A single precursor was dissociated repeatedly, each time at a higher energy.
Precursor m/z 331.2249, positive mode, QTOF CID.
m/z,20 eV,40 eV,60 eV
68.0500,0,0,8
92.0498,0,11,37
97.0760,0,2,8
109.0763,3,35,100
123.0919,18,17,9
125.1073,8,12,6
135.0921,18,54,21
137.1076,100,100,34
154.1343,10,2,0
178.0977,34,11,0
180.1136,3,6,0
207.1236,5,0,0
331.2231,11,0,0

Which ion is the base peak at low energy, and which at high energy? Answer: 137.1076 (C8H13N2+) and 109.0763 (C6H9N2+), respectively.
1. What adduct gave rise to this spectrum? [M+H]+
2. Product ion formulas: 178.0977 C9H12N3O+; 154.1343 C8H16N3+; 137.1076 C8H13N2+; 135.0921 C8H11N2+; 125.1073 C7H13N2+; 123.0919 C7H11N2+; 109.0763 C6H9N2+; 92.0498 C6H6N+
3. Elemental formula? C17H26N6O
4. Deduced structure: CCn1nc(C)c(CNC(=O)NCc2cccnc2N(C)C)c1C
